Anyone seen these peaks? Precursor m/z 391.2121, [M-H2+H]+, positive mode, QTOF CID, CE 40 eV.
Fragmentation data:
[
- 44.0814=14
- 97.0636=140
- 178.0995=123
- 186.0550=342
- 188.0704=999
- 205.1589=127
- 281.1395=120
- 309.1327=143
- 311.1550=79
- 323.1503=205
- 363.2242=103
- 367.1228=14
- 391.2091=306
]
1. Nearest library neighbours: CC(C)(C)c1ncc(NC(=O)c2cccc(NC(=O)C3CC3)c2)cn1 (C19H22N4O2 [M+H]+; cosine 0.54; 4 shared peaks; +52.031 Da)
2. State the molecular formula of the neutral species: C23H28N4O2
3. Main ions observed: 323.1503 C18H19N4O2+, 188.0704 C11H10NO2+, 186.0550 C11H8NO2+
4. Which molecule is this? N-{[2-(azepan-1-yl)pyridin-4-yl]methyl}-4-(2-oxopyrrolidin-1-yl)benzamide
5. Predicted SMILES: O=C(NCc1ccnc(N2CCCCCC2)c1)c1ccc(N2CCCC2=O)cc1
